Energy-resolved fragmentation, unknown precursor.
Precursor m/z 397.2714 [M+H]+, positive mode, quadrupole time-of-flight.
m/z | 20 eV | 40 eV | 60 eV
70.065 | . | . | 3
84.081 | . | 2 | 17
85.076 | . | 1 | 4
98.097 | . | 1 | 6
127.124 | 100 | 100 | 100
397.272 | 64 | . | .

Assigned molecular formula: C22H32N6O
Translate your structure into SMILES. C(=O)(N1Cc2cnn(-c3ccncc3)c2CC(C)(C)C1)C(C)(C)N1CCNCC1
